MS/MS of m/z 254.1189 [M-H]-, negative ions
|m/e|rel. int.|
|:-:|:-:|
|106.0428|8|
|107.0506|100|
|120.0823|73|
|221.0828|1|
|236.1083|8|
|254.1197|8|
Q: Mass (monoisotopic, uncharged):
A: 255.1259
Q: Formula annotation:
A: C16H17NO2
Q: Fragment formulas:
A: 236.1083 C16H14NO-; 120.0823 C8H10N-; 107.0506 C7H7O-; 106.0428 C7H6O-
Q: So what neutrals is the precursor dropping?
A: H2O (water) to 236.1083
Q: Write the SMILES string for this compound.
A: Cc1ccc(NC(=O)c2cccc(C)c2O)c(C)c1
Q: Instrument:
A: Bruker timsTOF Pro 2
Q: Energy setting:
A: 40 eV
Q: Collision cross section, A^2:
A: 161.9
